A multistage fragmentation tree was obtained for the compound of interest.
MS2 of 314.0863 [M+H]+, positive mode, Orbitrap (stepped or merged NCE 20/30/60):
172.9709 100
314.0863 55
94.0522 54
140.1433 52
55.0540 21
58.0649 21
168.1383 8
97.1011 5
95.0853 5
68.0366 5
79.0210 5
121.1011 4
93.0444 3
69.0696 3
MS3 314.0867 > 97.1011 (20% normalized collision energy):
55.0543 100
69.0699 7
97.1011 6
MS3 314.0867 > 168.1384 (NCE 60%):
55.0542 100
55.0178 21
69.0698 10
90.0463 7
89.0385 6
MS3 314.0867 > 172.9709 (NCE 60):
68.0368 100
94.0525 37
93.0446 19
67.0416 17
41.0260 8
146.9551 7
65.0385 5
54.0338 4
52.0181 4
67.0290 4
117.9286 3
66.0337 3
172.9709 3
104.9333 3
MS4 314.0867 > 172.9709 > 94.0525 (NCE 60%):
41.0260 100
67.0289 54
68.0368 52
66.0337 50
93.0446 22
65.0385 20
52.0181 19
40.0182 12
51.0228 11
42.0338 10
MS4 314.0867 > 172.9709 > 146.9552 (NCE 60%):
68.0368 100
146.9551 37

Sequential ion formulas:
C13H21BrN3O+ -(C6H8BrN3O)-> C7H13+
C13H21BrN3O+ -(C3H3BrN2)-> C10H18NO+
C13H21BrN3O+ -(C8H15NO)-> C5H6BrN2+ -(Br)-> C5H6N2+
C13H21BrN3O+ -(C8H15NO)-> C5H6BrN2+ -(C2H2)-> C3H4BrN2+
1. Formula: C13H20BrN3O
2. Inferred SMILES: CC(C(=O)NCCC1CCCC1)n1cc(Br)cn1
